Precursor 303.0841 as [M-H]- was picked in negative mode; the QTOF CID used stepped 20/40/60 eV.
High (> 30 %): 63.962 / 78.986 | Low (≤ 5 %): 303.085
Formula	C12H20N2O3S2
Smiles	CC(CCS(C)(=O)=O)NC(=O)NC(C)c1cccs1
